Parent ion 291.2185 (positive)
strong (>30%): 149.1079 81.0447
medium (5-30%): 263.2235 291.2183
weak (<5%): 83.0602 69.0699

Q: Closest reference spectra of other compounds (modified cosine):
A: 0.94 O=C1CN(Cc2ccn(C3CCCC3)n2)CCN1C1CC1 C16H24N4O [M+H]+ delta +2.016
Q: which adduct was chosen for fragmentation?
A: [M+H]+
Q: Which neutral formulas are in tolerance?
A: C16H26N4O (+1.9 ppm), C15H31ClN2O (-4.4 ppm), C15H30O5 (+6.5 ppm); 8 CHNOPSFCl formulas within 10 ppm
Q: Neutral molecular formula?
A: C16H26N4O
Q: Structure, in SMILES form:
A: CC(C)C1C(=O)NCCN1Cc1ccn(C2CCCC2)n1
Q: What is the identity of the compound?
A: 4-[(1-cyclopentyl-1H-pyrazol-3-yl)methyl]-3-(propan-2-yl)piperazin-2-one
Q: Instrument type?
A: Bruker timsTOF Pro 2
Q: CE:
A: 20/40/60 eV combined
Q: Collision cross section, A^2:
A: 171.4
